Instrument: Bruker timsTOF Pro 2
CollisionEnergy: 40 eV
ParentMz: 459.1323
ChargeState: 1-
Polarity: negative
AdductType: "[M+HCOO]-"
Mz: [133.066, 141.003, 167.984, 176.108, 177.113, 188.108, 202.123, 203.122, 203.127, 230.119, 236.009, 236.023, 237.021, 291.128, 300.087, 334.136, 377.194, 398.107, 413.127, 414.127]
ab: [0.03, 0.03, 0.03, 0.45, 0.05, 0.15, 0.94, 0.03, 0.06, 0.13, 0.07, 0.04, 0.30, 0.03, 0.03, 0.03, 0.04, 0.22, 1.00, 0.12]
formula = C22H23ClN2O4
smiles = c1(C2CCN(C3CC(=O)N(c4ccc(OC)c(Cl)c4)C3=O)CC2)ccc(O)cc1
